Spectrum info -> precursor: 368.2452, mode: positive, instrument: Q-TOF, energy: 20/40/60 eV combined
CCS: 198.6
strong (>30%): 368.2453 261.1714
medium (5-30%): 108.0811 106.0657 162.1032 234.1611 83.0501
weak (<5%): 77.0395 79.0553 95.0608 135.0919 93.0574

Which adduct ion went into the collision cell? [M+H]+. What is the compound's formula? C21H29N5O. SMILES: Cc1cncc(CN2CC(CNC(=O)C3(C)CC3)C(c3cncn3C)C2)c1.
